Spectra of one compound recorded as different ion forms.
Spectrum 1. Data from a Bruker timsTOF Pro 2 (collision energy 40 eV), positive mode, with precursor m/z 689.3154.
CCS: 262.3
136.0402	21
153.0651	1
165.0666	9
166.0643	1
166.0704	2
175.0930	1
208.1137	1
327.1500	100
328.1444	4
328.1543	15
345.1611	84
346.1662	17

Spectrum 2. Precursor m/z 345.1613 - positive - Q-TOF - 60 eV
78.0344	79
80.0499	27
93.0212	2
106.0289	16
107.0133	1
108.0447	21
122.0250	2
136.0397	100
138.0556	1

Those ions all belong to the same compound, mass 344.1541 from 689.3154 as [2M+H]+, 344.1540 from 345.1613 as [M+H]+.
Formula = C19H21FN2O3
Fragments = from the [2M+H]+ precursor, 345.1611 C19H22FN2O3+; 327.1500 C19H20FN2O2+
Smiles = COc1ncccc1C(=O)N1CCC(O)(Cc2cccc(F)c2)CC1
Name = 4-[(3-fluorophenyl)methyl]-1-(2-methoxypyridine-3-carbonyl)piperidin-4-ol
